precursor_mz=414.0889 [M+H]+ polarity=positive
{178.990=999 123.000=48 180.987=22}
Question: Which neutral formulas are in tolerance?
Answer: C13H23Cl2F2NO7 (-0.8 ppm), C17H20ClN3O5S (+1.0 ppm), C10H19F3N3O9P (+1.3 ppm), C11H15F4N9S2 (-2.8 ppm), C17H17F2N3O5S (-9.9 ppm); 229 CHNOPSFCl formulas within 10 ppm
Question: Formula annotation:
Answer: C17H20ClN3O5S
Question: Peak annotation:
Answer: 178.990 C9H4ClO2+, 123.000 C7H4Cl+
Question: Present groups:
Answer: amide; sulfonamide; benzene ring; piperazine; morpholine; furan; aryl chloride
Question: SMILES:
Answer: O=C(c1cc2cc(Cl)ccc2o1)N1CCN(S(=O)(=O)N2CCOCC2)CC1
Question: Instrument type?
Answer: Bruker timsTOF Pro 2
Question: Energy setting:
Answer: 40 eV
Question: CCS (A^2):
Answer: 196.8
